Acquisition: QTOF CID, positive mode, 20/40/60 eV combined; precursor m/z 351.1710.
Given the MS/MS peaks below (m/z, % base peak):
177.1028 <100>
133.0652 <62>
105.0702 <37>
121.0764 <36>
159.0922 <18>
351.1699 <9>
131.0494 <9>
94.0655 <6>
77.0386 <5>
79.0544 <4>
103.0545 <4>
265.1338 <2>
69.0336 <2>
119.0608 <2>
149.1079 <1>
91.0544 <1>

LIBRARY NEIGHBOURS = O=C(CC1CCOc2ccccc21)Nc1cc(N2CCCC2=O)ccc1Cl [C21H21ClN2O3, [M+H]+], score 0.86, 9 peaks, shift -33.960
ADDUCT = [M+H]+
FORMULA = C21H22N2O3
FRAGMENTS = 177.1028 C10H13N2O+; 159.0922 C10H11N2+; 133.0652 C9H9O+; 131.0494 C9H7O+; 121.0764 C7H9N2+; 105.0702 C8H9+; 94.0655 C6H8N+; 77.0386 C6H5+
DIAGNOSTIC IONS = 77.0386 = phenyl
SMILES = CC1CN(C(=O)CC2CCOc3ccccc32)c2ccccc2NC1=O
